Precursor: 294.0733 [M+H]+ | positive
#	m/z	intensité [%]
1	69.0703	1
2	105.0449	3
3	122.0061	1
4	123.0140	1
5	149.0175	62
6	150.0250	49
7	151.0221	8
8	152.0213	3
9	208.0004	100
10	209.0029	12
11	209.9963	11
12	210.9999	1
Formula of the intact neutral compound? C13H15N3OS2. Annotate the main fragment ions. 208.0004 C8H6N3S2+. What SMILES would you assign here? CC(C)(CO)CSc1nnc2sc3ccccc3n12. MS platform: Bruker timsTOF Pro 2. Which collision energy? 40 eV. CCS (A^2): 162.2.
